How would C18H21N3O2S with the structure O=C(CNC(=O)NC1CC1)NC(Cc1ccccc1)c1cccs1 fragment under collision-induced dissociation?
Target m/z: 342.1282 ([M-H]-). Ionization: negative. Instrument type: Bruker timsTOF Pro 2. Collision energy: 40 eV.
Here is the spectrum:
**major, above 30% of base peak** 168.037 [C7H8N2OS-]; 175.088 [C10H11N2O-]
**moderate, 5-30%** 91.056 [C7H7-]; 259.091 [C14H15N2OS-]
**minor, below 5%** 201.062 [C12H11NS-]
Collision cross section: 184.3
